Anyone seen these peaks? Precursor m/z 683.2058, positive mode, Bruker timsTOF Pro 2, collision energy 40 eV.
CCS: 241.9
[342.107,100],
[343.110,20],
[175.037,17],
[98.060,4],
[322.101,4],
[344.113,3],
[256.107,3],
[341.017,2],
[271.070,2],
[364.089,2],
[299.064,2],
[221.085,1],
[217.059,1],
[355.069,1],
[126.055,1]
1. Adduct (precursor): [2M+H]+
2. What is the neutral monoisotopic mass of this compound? 341.0987
3. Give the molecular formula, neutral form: C15H14F3N3O3
4. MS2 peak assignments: 98.060 C5H8NO+
5. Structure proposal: CN1CC(c2nc(Cc3ccc(OC(F)(F)F)cc3)no2)CC1=O
6. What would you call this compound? 1-methyl-4-(3-{[4-(trifluoromethoxy)phenyl]methyl}-1,2,4-oxadiazol-5-yl)pyrrolidin-2-one
